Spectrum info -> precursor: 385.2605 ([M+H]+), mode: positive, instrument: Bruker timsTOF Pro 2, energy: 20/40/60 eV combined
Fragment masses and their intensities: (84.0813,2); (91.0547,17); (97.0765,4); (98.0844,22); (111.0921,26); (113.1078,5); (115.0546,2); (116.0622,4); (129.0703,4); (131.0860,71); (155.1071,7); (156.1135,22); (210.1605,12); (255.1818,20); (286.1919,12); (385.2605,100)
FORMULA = C22H32N4O2
SMILES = O=C(CN1CCN(CC(=O)N2CCCC2)CC1)NC1CCCc2ccccc21
